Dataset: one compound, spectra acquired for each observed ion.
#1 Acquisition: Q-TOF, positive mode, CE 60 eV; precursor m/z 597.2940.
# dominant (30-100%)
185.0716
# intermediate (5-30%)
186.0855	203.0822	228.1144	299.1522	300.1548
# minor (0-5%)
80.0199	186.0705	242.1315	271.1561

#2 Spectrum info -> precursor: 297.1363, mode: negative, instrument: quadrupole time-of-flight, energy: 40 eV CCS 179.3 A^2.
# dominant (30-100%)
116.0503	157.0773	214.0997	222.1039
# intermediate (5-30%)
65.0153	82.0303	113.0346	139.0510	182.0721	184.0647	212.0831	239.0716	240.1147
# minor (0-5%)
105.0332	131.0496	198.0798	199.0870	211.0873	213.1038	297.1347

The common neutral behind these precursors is 298.1434 from 597.2940 as [2M+H]+, 298.1436 from 297.1363 as [M-H]-.
formula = C16H18N4O2
fragments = from the [2M+H]+ precursor, 299.1522 C16H19N4O2+; 228.1144 C13H14N3O+; 185.0716 C11H9N2O+
smiles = CN1CCN(C(=O)c2cc(Cc3ccccc3)n[nH]2)CC1=O
